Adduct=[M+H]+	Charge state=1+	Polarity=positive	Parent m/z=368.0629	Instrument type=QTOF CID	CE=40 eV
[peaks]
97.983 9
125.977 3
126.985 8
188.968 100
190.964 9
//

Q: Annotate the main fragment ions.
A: 188.968 C6H5O3S2+
Q: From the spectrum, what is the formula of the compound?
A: C16H17NO5S2
Q: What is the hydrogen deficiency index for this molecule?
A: 9
Q: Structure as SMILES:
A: CC(CNC(=O)c1ccc(S(C)(=O)=O)s1)(C(=O)O)c1ccccc1
Q: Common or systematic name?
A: 3-[(5-methanesulfonylthiophen-2-yl)formamido]-2-methyl-2-phenylpropanoic acid
